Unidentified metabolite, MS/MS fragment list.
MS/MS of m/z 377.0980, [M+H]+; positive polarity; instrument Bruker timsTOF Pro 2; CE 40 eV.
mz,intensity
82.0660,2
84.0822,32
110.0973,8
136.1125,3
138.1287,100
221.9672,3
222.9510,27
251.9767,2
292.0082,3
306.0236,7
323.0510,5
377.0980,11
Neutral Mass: 376.0899
Precursor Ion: C17H22BrN4O+
Fragments: 323.0510 C13H16BrN4O+, 306.0236 C13H13BrN3O+, 222.9510 C8H4BrN2O+, 138.1287 C9H16N+, 110.0973 C7H12N+, 84.0822 C5H10N+
Diagnostic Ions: 84.0822 = tetrahydropyridinium (piperidine type)
Formula: C17H21BrN4O
Smiles: O=C(NC1CCN(CC2CC2)CC1)c1n[nH]c2ccc(Br)cc12
Name: 5-bromo-N-[1-(cyclopropylmethyl)piperidin-4-yl]-1H-indazole-3-carboxamide
